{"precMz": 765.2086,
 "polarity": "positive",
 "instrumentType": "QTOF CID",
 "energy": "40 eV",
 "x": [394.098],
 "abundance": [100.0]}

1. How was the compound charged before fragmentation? [2M+Na]+
2. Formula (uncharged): C16H16F3N3O4
